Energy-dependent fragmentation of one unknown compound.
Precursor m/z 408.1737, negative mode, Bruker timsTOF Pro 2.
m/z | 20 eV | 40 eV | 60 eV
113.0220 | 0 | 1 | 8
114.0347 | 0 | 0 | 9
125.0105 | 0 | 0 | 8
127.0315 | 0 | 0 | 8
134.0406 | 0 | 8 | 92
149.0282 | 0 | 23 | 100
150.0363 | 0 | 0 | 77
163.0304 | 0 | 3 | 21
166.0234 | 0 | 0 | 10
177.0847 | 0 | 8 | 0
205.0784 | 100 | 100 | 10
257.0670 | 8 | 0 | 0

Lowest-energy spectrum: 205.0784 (C11H10FN2O-) on top. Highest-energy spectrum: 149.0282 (C8H4FNO-) on top.
Anyone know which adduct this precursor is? [M+HCOO]-. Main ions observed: 205.0784 C11H10FN2O-, 150.0363 C8H5FNO-, 149.0282 C8H4FNO-, 134.0406 C8H5FN-. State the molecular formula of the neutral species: C19H23F2N3O2. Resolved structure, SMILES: CCc1noc(CC)c1CNC(=O)N(Cc1ccc(F)cc1F)C1CC1. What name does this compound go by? 1-cyclopropyl-3-[(3,5-diethyl-1,2-oxazol-4-yl)methyl]-1-[(2,4-difluorophenyl)methyl]urea.
